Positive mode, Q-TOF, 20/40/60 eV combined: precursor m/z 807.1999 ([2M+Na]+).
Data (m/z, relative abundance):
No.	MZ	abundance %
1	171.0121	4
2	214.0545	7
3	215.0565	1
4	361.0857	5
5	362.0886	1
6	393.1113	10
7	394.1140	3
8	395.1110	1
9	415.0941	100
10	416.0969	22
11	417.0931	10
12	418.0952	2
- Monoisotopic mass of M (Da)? 392.1042
- Proposed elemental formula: C18H20N2O6S
- rdbe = 10
